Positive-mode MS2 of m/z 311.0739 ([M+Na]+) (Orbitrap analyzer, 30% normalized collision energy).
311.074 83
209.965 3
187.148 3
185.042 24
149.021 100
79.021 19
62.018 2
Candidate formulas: C15H19Cl2F (-0.4 ppm), C12H16O8 (+0.6 ppm), C12H20Cl2F2O (-4.3 ppm); 20 CHNOPSFCl formulas within 5 ppm
Based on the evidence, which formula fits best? C12H16O8
Give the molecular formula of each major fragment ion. 185.042 C6H10NaO5+, 149.021 C6H6NaO3+
Neutral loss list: C6H10O5 (an anhydrohexose) to 149.021
Which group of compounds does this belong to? Organic oxygen compounds > Organooxygen compounds > Carbohydrates and carbohydrate conjugates
Present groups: alcohol, glycoside
Identify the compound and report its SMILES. C1(Oc2c(C)occc2=O)OC(CO)C(O)C(O)C1O
Give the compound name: Dianthoside
